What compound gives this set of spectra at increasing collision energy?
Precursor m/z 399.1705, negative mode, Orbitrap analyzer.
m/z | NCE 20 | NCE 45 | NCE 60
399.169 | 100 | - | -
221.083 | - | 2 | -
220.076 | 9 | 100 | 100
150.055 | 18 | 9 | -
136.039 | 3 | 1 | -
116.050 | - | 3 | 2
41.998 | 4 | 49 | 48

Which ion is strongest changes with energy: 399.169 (C25H23N2O3-) at the low end, 220.076 (C15H10NO-) at the high end.
Precursor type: [M-H]-
What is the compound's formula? C25H24N2O3
Proposed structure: COc1ccc(C(CNC(=O)c2ccccc2OC)c2c[nH]c3ccccc23)cc1
